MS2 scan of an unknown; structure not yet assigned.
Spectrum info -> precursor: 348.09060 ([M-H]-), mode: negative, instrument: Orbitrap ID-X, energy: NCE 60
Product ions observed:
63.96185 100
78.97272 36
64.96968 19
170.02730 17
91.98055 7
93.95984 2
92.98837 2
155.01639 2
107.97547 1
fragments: 78.97272 HNO2S-, 64.96968 HO2S-, 63.96185 O2S-
formula: C17H19NO5S
rdbe: 9
smiles: CC(O)(CNS(=O)(=O)Cc1ccccc1)c1ccc2c(c1)OCO2
